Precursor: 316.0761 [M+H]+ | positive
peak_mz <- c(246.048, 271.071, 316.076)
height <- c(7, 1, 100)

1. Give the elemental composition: C15H11ClFN5
2. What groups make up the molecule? benzene ring; pyridine; aryl fluoride; aryl chloride
3. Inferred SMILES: Cc1cc(-c2nnc(N)nc2-c2ccc(F)cc2)cc(Cl)n1
4. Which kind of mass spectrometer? Orbitrap ID-X
5. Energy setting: NCE 20
